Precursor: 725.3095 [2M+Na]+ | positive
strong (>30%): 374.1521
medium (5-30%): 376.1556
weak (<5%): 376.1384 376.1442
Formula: C17H25N3O3S
Instrument: Bruker timsTOF Pro 2
Collision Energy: 40 eV
Ccs: 252.8
